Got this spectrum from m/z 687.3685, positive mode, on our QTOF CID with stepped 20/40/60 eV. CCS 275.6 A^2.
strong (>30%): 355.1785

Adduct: [2M+Na]+
Formula: C22H24N2O
Fragments: 355.1785 C22H24N2NaO+
